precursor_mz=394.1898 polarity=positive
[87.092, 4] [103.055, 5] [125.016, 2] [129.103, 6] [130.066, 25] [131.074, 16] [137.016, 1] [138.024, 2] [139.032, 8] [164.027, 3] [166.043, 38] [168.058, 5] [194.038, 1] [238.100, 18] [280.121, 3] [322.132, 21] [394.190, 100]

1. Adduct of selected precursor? [M+H]+
2. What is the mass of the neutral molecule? 393.1819
3. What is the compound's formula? C20H28ClN3O3
4. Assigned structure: CC(=O)N1CCN(C(=O)CN2CC(c3ccccc3Cl)OCC2(C)C)CC1
5. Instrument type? Bruker timsTOF Pro 2
6. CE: 20/40/60 eV combined
7. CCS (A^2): 191.2
